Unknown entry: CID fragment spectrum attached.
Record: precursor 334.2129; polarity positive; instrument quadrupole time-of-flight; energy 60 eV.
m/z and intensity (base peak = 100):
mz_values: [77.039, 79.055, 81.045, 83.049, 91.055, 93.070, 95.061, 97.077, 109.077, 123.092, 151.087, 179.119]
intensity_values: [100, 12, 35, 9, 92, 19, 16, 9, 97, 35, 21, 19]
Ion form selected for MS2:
[M+H]+
Best-fit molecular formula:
C18H27N3O3
Tentative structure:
C1CC2(CCO1)CC2C(=O)NC1CCCOC1c1cnn(CC)c1
Known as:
N-[(2R,3S)-2-(1-ethyl-1H-pyrazol-4-yl)oxan-3-yl]-6-oxaspiro[2.5]octane-1-carboxamide
